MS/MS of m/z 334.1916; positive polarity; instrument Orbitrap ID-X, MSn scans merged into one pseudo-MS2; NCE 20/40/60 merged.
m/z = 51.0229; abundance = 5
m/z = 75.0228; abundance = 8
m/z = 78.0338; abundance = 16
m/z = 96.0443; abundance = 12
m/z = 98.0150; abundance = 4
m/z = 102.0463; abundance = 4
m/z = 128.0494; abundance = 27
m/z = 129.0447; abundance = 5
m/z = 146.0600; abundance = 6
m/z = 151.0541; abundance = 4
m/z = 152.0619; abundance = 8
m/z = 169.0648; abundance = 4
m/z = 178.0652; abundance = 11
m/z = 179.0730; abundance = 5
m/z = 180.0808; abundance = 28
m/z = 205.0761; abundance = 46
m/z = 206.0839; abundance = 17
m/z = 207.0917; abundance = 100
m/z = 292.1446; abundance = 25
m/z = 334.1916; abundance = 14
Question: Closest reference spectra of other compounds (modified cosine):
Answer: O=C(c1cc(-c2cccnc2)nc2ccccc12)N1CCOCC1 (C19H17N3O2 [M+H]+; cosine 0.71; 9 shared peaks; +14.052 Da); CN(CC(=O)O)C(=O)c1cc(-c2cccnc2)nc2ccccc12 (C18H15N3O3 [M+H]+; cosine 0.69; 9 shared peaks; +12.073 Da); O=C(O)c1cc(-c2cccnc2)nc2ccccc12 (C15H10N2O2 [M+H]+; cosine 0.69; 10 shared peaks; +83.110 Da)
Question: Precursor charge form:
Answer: [M+H]+
Question: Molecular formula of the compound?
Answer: C21H23N3O
Question: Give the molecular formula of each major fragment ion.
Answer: 292.1446 C18H18N3O+, 207.0917 C14H11N2+, 206.0839 C14H10N2+, 205.0761 C14H9N2+, 128.0494 C9H6N+
Question: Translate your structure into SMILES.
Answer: CCCN(CCC)C(=O)c1cc(-c2ccccn2)nc2ccccc12
